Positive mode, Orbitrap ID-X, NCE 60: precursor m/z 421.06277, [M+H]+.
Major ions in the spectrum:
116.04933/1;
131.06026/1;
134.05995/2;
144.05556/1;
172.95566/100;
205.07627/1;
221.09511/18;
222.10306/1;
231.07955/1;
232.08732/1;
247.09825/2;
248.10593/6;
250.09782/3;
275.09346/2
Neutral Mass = 420.0545
Formula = C22H14Cl2N4O
Rdbe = 17
Name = MD2-TLR4-IN-1
Smiles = O=C(Nc1ccc2[nH]nc(-c3ccc4[nH]ccc4c3)c2c1)c1c(Cl)cccc1Cl
